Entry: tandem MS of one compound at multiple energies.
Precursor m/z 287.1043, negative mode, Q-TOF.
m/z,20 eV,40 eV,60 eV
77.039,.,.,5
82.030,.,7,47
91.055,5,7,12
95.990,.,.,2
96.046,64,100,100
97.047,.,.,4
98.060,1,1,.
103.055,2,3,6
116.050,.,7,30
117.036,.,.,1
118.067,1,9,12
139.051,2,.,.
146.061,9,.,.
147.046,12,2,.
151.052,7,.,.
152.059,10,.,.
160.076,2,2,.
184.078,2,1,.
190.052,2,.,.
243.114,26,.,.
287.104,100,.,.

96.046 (C5H6NO-) becomes the base peak at high energy, while 287.104 (C15H15N2O4-) holds that role at low energy.
- Which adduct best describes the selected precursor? [M-H]-
- Fragment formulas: 243.114 C14H15N2O2-; 147.046 C9H7O2-; 118.067 C8H8N-; 116.050 C8H6N-; 96.046 C5H6NO-; 91.055 C7H7-; 82.030 C4H4NO-
- State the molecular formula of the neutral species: C15H16N2O4
- 2D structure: Cc1nc(C)c(C(=O)NC(Cc2ccccc2)C(=O)O)o1
